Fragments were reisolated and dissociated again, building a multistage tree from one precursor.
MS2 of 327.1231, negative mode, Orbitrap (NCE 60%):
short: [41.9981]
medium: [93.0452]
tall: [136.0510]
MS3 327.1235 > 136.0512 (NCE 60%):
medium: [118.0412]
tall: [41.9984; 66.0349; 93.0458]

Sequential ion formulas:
C14H20ClN4O3- -(C8H14ClNO2)-> C6H6N3O-
Adduct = [M+Cl]-
Formula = C14H20N4O3
Smiles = CC1(C)CC(NC(=O)Nc2ccc(C(N)=O)nc2)CCO1
Name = 5-{[(2,2-dimethyloxan-4-yl)carbamoyl]amino}pyridine-2-carboxamide
